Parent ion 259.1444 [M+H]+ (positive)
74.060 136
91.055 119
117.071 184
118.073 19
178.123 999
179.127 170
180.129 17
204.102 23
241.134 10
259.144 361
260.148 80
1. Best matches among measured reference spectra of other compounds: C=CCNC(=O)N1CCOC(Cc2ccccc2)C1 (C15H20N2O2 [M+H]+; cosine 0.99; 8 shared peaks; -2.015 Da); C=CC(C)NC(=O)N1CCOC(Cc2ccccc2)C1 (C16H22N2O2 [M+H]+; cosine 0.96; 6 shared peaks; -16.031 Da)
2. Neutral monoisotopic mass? 258.1368
3. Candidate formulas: C15H18N2O2 (+1.1 ppm), C13H23O3P (-5.3 ppm), C14H23ClO2 (-5.9 ppm), C10H18F4N2O (+6.2 ppm); 13 CHNOPSFCl formulas within 10 ppm
4. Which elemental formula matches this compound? C15H18N2O2
5. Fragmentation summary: 178.123 C11H16NO+; 117.071 C9H9+; 91.055 C7H7+; 74.060 C3H8NO+
6. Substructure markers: 91.055 = benzyl/tropylium
7. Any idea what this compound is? 2-benzyl-N-(prop-2-yn-1-yl)morpholine-4-carboxamide
8. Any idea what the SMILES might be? C#CCNC(=O)N1CCOC(Cc2ccccc2)C1
9. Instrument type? Bruker timsTOF Pro 2
10. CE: 20 eV
11. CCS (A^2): 156.4
